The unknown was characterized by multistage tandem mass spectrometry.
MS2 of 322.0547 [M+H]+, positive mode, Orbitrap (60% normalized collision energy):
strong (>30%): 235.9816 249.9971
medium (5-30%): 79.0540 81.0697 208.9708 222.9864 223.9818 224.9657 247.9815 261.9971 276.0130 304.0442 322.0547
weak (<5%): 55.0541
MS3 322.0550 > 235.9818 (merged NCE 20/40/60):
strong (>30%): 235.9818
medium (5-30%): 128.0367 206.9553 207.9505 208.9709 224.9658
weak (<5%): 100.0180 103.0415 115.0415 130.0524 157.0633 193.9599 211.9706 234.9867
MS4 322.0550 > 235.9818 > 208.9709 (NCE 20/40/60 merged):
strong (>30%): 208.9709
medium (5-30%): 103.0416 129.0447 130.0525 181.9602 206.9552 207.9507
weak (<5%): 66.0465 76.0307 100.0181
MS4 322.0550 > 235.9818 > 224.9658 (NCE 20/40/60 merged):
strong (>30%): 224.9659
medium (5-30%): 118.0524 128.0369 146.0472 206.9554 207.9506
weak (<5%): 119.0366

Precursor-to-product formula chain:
C14H17BrN3O+ -(C5H10O)-> C9H7BrN3+ -(CHN)-> C8H6BrN2+
Q: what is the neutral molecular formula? C14H16BrN3O. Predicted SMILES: OCC1CCCN(c2ncc3cc(Br)ccc3n2)C1.
